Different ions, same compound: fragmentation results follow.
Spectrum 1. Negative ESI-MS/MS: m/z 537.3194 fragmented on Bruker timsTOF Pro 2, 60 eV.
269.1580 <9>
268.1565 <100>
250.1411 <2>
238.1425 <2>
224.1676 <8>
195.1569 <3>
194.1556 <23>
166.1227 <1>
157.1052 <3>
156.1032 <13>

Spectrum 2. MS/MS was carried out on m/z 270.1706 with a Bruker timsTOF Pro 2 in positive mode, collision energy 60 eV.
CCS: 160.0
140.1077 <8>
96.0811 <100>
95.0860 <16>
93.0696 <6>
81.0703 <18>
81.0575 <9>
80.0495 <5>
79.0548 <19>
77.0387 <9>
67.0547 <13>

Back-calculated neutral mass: 269.1633 from 537.3194 as [2M-H]-; 269.1633 from 270.1706 as [M+H]+.
FORMULA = C14H23NO4
FRAGMENTS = from the [M+H]+ precursor, 96.0811 C6H10N+; 95.0860 C7H11+; 81.0703 C6H9+; 79.0548 C6H7+; 67.0547 C5H7+
SMILES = C1CCN(C(=O)C2CCCOC2)CC1CCC(=O)O
NAME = 3-[1-(oxane-3-carbonyl)piperidin-3-yl]propanoic acid
